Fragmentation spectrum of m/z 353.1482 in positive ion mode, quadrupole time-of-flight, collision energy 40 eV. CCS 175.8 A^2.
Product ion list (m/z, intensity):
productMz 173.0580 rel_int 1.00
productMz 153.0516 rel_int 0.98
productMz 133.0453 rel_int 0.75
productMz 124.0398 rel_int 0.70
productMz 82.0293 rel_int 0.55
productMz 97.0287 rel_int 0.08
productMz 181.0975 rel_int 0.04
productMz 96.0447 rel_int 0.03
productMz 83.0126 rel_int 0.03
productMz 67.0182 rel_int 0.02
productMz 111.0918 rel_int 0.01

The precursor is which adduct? [M+H]+. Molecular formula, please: C18H19F3N2O2. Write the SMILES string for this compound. N(C(=O)c1c(C)noc1C)(C1CC1)C(C)c1cccc(C(F)(F)F)c1.
